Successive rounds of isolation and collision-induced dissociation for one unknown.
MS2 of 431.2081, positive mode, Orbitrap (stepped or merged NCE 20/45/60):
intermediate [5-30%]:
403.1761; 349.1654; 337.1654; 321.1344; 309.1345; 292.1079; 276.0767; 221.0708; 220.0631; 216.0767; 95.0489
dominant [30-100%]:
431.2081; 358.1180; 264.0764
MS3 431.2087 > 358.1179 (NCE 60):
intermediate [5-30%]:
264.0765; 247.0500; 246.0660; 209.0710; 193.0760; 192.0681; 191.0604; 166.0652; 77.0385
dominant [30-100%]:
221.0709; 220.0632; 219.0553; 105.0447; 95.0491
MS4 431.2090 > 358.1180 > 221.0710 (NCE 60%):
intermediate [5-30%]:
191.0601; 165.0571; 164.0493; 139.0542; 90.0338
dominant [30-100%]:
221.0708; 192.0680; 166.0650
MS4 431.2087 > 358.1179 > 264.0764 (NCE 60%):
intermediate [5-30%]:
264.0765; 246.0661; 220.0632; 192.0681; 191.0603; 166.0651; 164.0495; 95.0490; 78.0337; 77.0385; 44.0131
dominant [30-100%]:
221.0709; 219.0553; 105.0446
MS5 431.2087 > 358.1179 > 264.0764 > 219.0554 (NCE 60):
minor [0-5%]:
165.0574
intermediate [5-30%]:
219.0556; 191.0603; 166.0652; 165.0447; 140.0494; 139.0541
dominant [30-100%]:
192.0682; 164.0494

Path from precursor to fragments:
C25H27N4O3+ -(C4H11N)-> C21H16N3O3+ -(C7H7NO2)-> C14H9N2O+
C25H27N4O3+ -(C4H11N)-> C21H16N3O3+ -(C6H6O)-> C15H10N3O2+ -(CH3NO)-> C14H7N2O+
1. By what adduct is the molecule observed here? [M+H]+
2. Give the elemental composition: C25H26N4O3
3. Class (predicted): Organoheterocyclic compounds > Diazanaphthalenes > Benzodiazines
4. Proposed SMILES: CCN(CC)c1nc2cc(C(=O)NCc3ccc(C)o3)ccc2c(=O)n1-c1ccccc1
